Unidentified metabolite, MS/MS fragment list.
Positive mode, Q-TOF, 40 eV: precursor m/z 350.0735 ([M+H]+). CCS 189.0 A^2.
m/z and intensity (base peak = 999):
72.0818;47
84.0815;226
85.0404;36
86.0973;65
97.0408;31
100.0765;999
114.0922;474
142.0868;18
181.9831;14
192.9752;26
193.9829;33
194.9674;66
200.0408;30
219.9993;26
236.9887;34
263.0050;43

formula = C16H16ClN3O2S
groups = tertiary amine, benzene ring, morpholine, thiophene, aryl chloride
smiles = CCN1CCOC(c2nnc(-c3sc4ccccc4c3Cl)o2)C1
